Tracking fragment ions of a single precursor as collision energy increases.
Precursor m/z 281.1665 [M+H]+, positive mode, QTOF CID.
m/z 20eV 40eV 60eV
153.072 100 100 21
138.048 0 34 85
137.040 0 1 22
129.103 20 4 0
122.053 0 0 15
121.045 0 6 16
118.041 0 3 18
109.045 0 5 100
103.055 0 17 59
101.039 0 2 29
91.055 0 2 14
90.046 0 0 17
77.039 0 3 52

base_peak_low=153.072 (C9H10FO+); base_peak_high=109.045 (C7H6F+)
- Molecular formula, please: C15H21FN2O2
- Annotated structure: COc1ccc(C(C)NC(=O)NC2CCCC2)cc1F
